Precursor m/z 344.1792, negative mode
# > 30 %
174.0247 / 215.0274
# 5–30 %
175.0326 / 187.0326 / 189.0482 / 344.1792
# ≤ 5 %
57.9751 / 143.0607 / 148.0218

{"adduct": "[M-H]-", "candidate_formulas": "C9H25F2N9OS (-1.8 ppm), C11H26ClF2N7O (+2.7 ppm), C19H27N3OS (-2.9 ppm), C13H26F3N3O4 (-3.1 ppm), C14H30F2NO4P (-4.6 ppm); 19 CHNOPSFCl formulas within 5 ppm", "formula": "C19H27N3OS", "smiles": "CC(C)(C)CC(C)(C)NC(=O)CSc1ncc(-c2ccccc2)[nH]1", "instrument": "Orbitrap ID-X", "collision_energy": "NCE 45%"}
